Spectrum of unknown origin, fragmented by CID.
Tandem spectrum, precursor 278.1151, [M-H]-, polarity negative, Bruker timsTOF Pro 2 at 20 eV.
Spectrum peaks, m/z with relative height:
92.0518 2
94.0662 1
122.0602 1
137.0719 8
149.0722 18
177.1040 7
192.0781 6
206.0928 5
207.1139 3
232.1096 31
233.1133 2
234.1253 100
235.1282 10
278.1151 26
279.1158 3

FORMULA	C13H17N3O4
SMILES	CCCn1nc(C(=O)N2CCCC2C(=O)O)ccc1=O
